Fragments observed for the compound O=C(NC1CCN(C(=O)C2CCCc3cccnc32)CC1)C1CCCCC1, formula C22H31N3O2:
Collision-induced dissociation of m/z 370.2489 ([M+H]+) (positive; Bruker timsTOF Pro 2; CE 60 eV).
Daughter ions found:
strong (>30%): 117.0577 132.0812
medium (5-30%): 84.0812 130.0656 160.0761
weak (<5%): 83.0862
CCS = 191.2
